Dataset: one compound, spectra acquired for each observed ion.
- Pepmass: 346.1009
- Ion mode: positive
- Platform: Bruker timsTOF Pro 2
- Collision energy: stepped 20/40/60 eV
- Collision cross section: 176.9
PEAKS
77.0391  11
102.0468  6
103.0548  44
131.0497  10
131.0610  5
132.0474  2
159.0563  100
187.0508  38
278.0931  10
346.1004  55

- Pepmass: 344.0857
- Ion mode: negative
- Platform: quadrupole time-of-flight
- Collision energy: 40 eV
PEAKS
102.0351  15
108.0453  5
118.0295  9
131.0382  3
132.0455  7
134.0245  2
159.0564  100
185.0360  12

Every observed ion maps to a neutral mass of 345.0936 from 346.1009 as [M+H]+, 345.0930 from 344.0857 as [M-H]-.
Determine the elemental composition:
C17H13F2N3O3
Determine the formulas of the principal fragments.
from the [M+H]+ precursor, 77.0391 C6H5+
Resolved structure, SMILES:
O=C(Cc1n[nH]c(=O)c2ccccc12)Nc1ccccc1OC(F)F
